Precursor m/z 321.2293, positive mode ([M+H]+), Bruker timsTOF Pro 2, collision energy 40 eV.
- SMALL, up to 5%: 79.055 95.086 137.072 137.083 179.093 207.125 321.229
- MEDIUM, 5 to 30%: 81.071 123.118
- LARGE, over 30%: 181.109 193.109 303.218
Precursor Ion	C17H29N4O2+
Formula	C17H28N4O2
Smiles	CC1(C)CCCC(O)(CNc2cc(N3CCOCC3)ncn2)C1
